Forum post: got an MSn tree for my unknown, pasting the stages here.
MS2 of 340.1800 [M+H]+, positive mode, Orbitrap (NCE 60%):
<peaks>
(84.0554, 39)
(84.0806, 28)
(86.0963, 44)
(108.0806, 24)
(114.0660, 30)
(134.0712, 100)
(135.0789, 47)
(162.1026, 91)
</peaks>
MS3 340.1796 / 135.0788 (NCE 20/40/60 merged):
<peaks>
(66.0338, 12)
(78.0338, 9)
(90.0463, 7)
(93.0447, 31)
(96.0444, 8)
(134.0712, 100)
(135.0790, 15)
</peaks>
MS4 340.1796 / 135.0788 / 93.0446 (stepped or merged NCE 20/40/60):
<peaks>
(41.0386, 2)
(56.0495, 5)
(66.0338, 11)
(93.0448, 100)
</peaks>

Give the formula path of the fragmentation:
C15H26N5O2S+, minus C8H17N2O2S gives C7H9N3+, minus C2H4N gives C5H5N2+
Neutral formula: C15H25N5O2S. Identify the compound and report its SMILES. Cc1nc(C2CN(S(=O)(=O)N3CCCCC3)CC2C2CC2)n[nH]1.
